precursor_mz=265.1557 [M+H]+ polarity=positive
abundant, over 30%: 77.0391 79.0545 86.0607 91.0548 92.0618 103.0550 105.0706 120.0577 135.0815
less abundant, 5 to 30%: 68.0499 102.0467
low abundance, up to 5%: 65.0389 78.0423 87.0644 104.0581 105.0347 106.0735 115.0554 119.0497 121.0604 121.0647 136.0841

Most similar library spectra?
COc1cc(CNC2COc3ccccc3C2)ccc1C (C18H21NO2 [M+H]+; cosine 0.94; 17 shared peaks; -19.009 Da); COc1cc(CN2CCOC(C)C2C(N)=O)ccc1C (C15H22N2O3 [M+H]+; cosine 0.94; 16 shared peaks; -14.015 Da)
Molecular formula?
C14H20N2O3
Peak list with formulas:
135.0815 C9H11O+; 120.0577 C8H8O+; 103.0550 C8H7+; 91.0548 C7H7+; 77.0391 C6H5+
Are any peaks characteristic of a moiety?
91.0548 = benzyl/tropylium, 77.0391 = phenyl
Enter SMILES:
COc1cc(CNC(=O)C2CC(O)CN2)ccc1C
Assigned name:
4-hydroxy-N-[(3-methoxy-4-methylphenyl)methyl]pyrrolidine-2-carboxamide
Which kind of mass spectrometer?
Bruker timsTOF Pro 2
Which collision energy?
60 eV
Collision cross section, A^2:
170.6
